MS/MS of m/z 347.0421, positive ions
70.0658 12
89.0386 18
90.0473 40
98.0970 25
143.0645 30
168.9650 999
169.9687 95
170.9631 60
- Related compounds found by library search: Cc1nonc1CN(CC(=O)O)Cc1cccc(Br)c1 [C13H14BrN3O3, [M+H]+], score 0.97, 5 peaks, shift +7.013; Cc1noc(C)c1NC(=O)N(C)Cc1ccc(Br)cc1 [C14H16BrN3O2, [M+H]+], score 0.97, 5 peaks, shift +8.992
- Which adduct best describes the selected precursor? [M+H]+
- Which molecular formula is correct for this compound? C13H19BrN2O2S
- Functional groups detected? primary amine, sulfonamide, benzene ring, piperidine, aryl bromide
- Translate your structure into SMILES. CC1CC(N)CCN1S(=O)(=O)Cc1ccc(Br)cc1
- Which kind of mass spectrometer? Bruker timsTOF Pro 2
- Which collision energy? 40 eV
- CCS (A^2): 173.8
